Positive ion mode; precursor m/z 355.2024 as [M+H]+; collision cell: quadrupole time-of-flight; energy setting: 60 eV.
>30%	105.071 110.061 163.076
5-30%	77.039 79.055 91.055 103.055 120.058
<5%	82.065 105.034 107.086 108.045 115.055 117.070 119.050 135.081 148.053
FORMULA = C21H26N2O3
SMILES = COc1c(C)cc(C(=O)N2CCC(Oc3ccncc3C)CC2)cc1C
